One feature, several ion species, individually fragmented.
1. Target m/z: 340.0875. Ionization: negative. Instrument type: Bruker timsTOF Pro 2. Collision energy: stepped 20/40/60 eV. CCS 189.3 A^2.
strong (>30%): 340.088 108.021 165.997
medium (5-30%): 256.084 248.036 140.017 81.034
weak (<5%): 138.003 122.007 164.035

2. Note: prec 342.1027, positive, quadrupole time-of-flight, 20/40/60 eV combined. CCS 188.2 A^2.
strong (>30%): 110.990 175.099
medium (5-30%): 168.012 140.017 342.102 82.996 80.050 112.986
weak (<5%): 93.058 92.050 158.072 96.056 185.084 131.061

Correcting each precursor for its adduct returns 341.0948 from 340.0875 as [M-H]-; 341.0954 from 342.1027 as [M+H]+.
FORMULA: C16H15N5O2S
FRAGMENTS: from the [M+H]+ precursor, 175.099 C9H11N4+; 168.012 C7H6NO2S+; 140.017 C6H6NOS+; 110.990 C5H3OS+; 82.996 C4H3S+
NAME: N-{1-[(pyridin-4-yl)methyl]-1H-pyrazol-4-yl}-2-[(thiophen-3-yl)formamido]acetamide
SMILES: O=C(CNC(=O)c1ccsc1)Nc1cnn(Cc2ccncc2)c1
